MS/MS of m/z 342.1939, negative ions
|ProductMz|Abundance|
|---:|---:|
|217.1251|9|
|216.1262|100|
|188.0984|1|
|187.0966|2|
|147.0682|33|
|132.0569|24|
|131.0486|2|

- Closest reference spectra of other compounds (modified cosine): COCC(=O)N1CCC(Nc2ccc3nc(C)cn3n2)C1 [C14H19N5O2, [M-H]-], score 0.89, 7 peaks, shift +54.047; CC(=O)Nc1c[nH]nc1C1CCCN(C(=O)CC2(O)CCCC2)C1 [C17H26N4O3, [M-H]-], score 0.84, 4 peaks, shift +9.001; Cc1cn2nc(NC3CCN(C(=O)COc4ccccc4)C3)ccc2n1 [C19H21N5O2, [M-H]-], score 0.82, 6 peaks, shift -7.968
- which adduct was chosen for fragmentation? [M-H]-
- Candidate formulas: C18H25N5O2 (+1.0 ppm), C13H31FN3O4P (-7.1 ppm), C15H29N5O2S (-8.8 ppm); 28 CHNOPSFCl formulas within 10 ppm
- Neutral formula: C18H25N5O2
- Determine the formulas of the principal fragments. 216.1262 C11H14N5-, 147.0682 C7H7N4-, 132.0569 C7H6N3-
- Structural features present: amide, pyrrolidine, imidazole
- Structure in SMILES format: Cc1cn2nc(NC3CCN(C(=O)CC4CCCCO4)C3)ccc2n1
- Common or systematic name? 1-[3-({2-methylimidazo[1,2-b]pyridazin-6-yl}amino)pyrrolidin-1-yl]-2-(oxan-2-yl)ethan-1-one
- Which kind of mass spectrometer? Bruker timsTOF Pro 2
- Energy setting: 40 eV
- CCS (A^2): 186.0
